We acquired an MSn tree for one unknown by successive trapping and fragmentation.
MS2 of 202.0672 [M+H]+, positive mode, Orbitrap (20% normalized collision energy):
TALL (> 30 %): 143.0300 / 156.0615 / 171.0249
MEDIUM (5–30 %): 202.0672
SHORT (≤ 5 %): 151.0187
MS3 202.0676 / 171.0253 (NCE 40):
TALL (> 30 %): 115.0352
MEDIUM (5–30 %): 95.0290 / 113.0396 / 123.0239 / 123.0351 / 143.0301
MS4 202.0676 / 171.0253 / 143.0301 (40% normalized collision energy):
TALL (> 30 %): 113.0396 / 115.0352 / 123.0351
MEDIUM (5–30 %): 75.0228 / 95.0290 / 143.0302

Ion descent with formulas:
C9H10F2NO2+, minus CH5N gives C8H5F2O2+, minus CO gives C7H5F2O+
Q: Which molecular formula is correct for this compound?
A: C9H9F2NO2
Q: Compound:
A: 2-(2,4-difluorophenyl)-2-(methylamino)acetic acid
Q: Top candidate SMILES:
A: CNC(C(=O)O)c1ccc(F)cc1F
